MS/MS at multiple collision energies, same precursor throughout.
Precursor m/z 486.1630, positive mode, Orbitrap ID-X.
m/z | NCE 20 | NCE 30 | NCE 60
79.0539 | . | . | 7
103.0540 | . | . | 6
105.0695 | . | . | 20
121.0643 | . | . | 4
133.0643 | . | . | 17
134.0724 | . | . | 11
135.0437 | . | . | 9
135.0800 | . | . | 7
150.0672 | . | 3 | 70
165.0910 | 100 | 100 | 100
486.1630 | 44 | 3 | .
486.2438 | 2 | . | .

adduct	[M+H]+
formula	C25H22F3N3O4
smiles	FC(F)(F)c1cccc(Cn2c(=O)n(CCc3ccc(OC)c(OC)c3)c(=O)c3ncccc32)c1
